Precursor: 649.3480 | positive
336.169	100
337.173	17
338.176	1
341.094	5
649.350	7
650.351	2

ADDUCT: [2M+Na]+
FORMULA: C18H23N3O2
FRAGMENTS: 336.169 C18H23N3NaO2+
RDBE: 9
INSTRUMENT: Bruker timsTOF Pro 2
COLLISION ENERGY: 20 eV
CCS: 244.7
